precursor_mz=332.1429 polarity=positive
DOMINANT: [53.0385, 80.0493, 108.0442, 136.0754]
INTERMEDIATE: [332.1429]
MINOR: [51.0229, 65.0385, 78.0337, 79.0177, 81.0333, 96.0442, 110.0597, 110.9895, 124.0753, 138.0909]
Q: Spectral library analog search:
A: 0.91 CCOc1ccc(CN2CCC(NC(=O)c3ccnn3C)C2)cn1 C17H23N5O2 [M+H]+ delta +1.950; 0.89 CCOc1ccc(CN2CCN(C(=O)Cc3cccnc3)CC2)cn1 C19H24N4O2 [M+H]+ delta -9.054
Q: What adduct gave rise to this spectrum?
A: [M+H]+
Q: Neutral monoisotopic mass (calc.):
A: 331.1354
Q: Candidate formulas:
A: C11H20F3N3O5 (+0.4 ppm), C17H21N3O2S (+0.5 ppm), C12H16F3N7O (-3.7 ppm); 27 CHNOPSFCl formulas within 5 ppm
Q: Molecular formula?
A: C17H21N3O2S
Q: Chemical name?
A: 1-ETHYL-5-{[4-(THIOPHENE-2-CARBONYL)PIPERAZIN-1-YL]METHYL}-1,2-DIHYDROPYRIDIN-2-ONE
Q: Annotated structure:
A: C(C)n1cc(CN2CCN(C(=O)c3cccs3)CC2)ccc1=O
Q: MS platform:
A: Orbitrap ID-X, MSn scans merged into one pseudo-MS2
Q: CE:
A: merged NCE 15/20/40/60
